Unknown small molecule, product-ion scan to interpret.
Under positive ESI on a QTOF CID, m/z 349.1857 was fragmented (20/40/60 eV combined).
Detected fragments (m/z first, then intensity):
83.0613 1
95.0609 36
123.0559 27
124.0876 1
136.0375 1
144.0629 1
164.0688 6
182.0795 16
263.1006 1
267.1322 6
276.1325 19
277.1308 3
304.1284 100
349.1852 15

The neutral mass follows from [M+H]+ as 349.1857 - 1.0073 = 348.1784 Da.
How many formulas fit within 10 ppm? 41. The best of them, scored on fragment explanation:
C15H23F3N4O2 +3.2 ppm, 100%
C17H24N4O4 -3.8 ppm, 100%
C13H20N10O2 +3.9 ppm, 100%
Although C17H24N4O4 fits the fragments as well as C15H23F3N4O2 does, the formula is C15H23F3N4O2 (+3.2 ppm, RDBE 5).
The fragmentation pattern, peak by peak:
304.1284 C13H17F3N3O2+, loss of dimethylamine or ethylamine (C2H7N)
276.1325 C12H17F3N3O+, loss of C3H7NO
267.1322 C11H18F3N2O2+, loss of C4H6N2
182.0795 C7H11F3NO+, loss of C8H13N3O
164.0688 C7H9F3N+, loss of C8H15N3O2
123.0559 C6H7N2O+, loss of C9H17F3N2O
95.0609 C5H7N2+, loss of C10H17F3N2O2
Here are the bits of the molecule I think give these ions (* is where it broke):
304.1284 *C(C(=O)N1CCC(CO)(C(F)(F)F)CC1)c1cncn1C
276.1325 *C(C(=O)N1CCC(*)(C(F)(F)F)CC1)c1cncn1C
267.1322 *C(C(=O)N1CCC(CO)(C(F)(F)F)CC1)N(C)C
182.0795 *N1CCC(CO)(C(F)(F)F)CC1
Structure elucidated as CN(C)C(C(=O)N1CCC(CO)(C(F)(F)F)CC1)c1cncn1C; its formula is C15H23F3N4O2.
